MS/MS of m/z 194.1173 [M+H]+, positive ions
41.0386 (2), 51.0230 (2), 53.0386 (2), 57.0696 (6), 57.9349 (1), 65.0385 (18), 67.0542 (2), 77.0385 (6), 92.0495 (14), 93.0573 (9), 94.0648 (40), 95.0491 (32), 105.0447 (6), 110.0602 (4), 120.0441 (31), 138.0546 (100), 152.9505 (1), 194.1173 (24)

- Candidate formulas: C11H15NO2 (-1.3 ppm), C6H16ClN5 (+3.1 ppm)
- Which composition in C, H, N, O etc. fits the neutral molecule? C11H15NO2
- Annotate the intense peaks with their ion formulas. 138.0546 C7H8NO2+, 120.0441 C7H6NO+, 95.0491 C6H7O+, 94.0648 C6H8N+, 93.0573 C6H7N+, 92.0495 C6H6N+, 77.0385 C6H5+, 57.0696 C4H9+
- Anyone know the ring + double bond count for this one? 5
- Which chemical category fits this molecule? Benzoic acids and derivatives
- Write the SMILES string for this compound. c1cc(N)ccc1C(=O)OCCCC
- Name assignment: Butyl 4-aminobenzoate
- Instrument: Orbitrap ID-X
- Which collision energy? NCE 20/30/60 merged
